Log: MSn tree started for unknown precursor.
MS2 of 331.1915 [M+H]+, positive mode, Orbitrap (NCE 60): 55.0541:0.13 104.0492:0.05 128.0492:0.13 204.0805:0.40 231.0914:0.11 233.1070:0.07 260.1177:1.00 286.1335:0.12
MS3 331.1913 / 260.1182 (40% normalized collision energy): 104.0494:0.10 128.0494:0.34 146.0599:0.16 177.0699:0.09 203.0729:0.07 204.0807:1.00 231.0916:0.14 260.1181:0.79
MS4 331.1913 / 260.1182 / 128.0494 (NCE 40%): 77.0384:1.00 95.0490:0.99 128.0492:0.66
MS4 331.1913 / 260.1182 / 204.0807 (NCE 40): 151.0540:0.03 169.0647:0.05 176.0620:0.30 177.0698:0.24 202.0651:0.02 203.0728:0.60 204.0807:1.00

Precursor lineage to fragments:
C21H23N4+, minus C4H9N gives C17H14N3+, minus C2H4N2 gives C15H10N+
{"formula": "C21H22N4", "smiles": "NC1CCN(c2cnc(-c3ccccc3)c(-c3ccccc3)n2)CC1", "name": "1-(5,6-DIPHENYLPYRAZIN-2-YL)PIPERIDIN-4-AMINE"}
